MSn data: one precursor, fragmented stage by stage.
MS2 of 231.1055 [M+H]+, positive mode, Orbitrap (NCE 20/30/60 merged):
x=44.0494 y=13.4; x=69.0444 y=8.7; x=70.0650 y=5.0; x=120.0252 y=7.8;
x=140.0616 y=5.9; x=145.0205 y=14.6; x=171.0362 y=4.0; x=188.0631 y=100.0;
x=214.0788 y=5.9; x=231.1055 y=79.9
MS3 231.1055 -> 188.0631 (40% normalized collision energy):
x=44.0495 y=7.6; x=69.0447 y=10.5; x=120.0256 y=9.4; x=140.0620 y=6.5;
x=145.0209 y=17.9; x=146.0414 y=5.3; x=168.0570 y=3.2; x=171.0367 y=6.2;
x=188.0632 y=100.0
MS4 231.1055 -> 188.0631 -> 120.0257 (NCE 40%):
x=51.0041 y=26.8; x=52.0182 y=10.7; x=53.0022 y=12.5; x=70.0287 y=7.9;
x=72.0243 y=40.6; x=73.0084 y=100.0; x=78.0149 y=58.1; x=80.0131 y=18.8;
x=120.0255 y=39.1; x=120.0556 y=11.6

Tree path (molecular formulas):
C9H13F2N4O+ -(C2H5N)-> C7H8F2N3O+
Give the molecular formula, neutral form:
C9H12F2N4O
Annotation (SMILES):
O=c1cc(C(F)F)[nH]c(N2CCNCC2)n1
